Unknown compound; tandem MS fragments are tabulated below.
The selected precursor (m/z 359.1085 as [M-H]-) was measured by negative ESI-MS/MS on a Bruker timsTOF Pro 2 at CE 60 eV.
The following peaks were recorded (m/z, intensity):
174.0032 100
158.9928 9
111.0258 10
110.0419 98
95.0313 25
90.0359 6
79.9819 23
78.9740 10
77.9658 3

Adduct [M-H]- -> M = 359.1085 + 1.0073 = 360.1158 Da
Accurate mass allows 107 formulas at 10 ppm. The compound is C15H21FN2O5S (+0.7 ppm, 6 rings plus double bonds).
Sub-formulas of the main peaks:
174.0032 C6H5FNO2S-, loss of C9H15NO3
158.9928 C6H4FO2S-, loss of C9H16N2O3
95.0313 C6H4F-, loss of C9H16N2O5S
79.9819 H2NO2S-, loss of C15H18FNO3
78.9740 HNO2S-, loss of C15H19FNO3
The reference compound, O=C(CCCNS(=O)(=O)c1ccc(F)cc1)NC1(CO)CCOC1, has the formula C15H21FN2O5S.
